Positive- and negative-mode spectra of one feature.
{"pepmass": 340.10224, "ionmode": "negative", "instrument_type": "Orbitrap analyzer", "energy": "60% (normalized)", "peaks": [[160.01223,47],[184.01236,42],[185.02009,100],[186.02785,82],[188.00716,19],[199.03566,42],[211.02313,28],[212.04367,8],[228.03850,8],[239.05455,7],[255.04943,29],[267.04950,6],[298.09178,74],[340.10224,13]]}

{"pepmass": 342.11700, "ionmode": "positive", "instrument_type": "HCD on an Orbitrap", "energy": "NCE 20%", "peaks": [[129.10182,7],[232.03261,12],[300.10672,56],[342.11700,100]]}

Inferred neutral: 341.1095 from 340.10224 as [M-H]-; 341.1097 from 342.11700 as [M+H]+
- Chemical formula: C14H14F3N5O2
- Which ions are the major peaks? from the [M+H]+ precursor, 300.10672 C12H13F3N5O+; 129.10182 C6H13N2O+
- What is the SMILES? CC(=O)N1CCN(C(=O)c2cncc3[nH]c(C(F)(F)F)nc23)CC1
